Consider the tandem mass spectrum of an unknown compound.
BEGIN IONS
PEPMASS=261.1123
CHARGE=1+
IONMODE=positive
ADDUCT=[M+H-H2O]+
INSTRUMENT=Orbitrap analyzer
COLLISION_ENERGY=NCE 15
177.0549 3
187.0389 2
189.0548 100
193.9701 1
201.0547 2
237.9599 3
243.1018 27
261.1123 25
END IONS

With [M+H-H2O]+ as the ion type, we get M = 261.1123 + 17.0033 = 278.1156.
With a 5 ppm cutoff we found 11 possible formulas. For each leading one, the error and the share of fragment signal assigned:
C15H18O5 +0.6 ppm, 97%
C13H20F2O2S +1.4 ppm, 97%
C10H19ClN4O3 +3.7 ppm, 2%
C9H19N4O4P +4.3 ppm, 76%
Equal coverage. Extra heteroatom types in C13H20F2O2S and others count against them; C15H18O5 stands (+0.6 ppm, RDBE 7).
Fragment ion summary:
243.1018 C15H15O3+, loss of water (H2O)
189.0548 C11H9O3+, loss of C4H8O
Which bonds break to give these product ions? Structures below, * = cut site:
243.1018 *C(Cc1c(OC)ccc2ccc(=O)oc12)C(*)(C)C
189.0548 *Cc1c(OC)ccc2ccc(=O)oc12
Compound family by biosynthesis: Shikimates and Phenylpropanoids; Coumarins; Simple coumarins
Literature-reported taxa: Murraya paniculata, Phebalium tuberculosum, Murraya gleniei, Phebalium filifolium and others
Thus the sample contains Meranzin (C15H18O5), drawn as COc1ccc2ccc(=O)oc2c1CC(O)C(C)(C)O.
